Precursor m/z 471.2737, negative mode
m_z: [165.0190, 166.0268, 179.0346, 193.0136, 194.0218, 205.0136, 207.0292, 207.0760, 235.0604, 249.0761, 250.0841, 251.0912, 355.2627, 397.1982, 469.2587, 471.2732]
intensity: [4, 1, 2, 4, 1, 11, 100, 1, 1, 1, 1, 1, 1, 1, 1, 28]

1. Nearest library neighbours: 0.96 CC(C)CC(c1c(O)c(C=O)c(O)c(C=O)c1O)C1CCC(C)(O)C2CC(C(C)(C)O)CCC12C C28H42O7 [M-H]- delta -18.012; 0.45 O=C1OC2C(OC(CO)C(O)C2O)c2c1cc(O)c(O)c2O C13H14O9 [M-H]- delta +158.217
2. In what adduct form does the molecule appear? [M-H]-
3. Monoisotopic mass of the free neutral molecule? 472.2825
4. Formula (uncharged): C28H40O6
5. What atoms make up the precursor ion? C28H39O6-
6. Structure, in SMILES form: CC(C)CC(c1c(O)c(C=O)c(O)c(C=O)c1O)C1(C)CCC2C1C1C(CCC2(C)O)C1(C)C
7. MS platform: Orbitrap ID-X
8. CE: merged NCE 20/60
